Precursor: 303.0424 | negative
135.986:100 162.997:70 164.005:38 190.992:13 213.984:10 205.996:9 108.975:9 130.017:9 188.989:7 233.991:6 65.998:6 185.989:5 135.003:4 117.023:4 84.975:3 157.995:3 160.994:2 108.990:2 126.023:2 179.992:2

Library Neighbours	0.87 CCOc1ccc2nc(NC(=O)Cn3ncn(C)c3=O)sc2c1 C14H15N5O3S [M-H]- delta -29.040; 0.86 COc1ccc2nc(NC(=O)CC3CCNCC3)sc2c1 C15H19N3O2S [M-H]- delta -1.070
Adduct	[M-H]-
Formula	C12H11F3N2O2S
Fragments	233.991 C10H3FN2O2S-; 190.992 C8H3N2O2S-; 188.989 C9H3NO2S-; 164.005 C7H4N2OS-; 162.997 C7H3N2OS-
Groups	amide; benzene ring; thiazole; trifluoromethyl
Name	N-(6-ethoxy-1,3-benzothiazol-2-yl)-3,3,3-trifluoropropanamide
Smiles	FC(F)(F)CC(=O)Nc1nc2ccc(OCC)cc2s1
Instrument	Bruker timsTOF Pro 2
Collision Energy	60 eV
Ccs	165.1
